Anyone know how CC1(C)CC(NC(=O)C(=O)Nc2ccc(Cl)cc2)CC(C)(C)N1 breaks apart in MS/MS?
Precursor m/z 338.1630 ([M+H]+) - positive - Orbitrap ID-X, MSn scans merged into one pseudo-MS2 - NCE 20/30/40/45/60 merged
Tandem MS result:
42.034	3	C2H4N+
57.070	9	C4H9+
58.065	60	C3H8N+
67.054	6	C5H7+
79.054	2	C6H7+
81.070	37	C6H9+
82.065	5	C5H8N+
84.081	100	C5H10N+
95.086	6	C7H11+
110.060	25	C6H8NO+
123.117	54	C9H15+
126.010	15	C6H5ClN+
154.006	12	C7H5ClNO+
265.074	42	C13H14ClN2O2+
321.137	3	C17H22ClN2O2+
338.163	73	C17H25ClN3O2+
